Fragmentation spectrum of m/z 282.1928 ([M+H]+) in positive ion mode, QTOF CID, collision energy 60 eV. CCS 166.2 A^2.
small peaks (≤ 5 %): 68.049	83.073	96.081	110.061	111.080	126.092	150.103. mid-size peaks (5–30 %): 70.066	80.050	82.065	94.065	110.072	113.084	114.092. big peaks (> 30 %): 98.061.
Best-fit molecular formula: C13H23N5O2. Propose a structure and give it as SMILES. CCc1nc(CN2CCCC2(COC)C(=O)NC)n[nH]1.
